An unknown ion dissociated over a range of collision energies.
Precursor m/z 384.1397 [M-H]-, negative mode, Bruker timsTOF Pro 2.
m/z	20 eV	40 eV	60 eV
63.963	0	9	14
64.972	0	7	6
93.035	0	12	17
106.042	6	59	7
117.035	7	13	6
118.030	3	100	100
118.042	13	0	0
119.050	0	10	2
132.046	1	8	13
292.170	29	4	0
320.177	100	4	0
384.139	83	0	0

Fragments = 132.046 C8H6NO-; 118.030 C7H4NO-; 117.035 C8H5O-; 63.963 O2S-
Formula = C20H23N3O3S
Smiles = CC(NS(=O)(=O)Cc1noc2ccccc12)c1cccc(N2CCCC2)c1
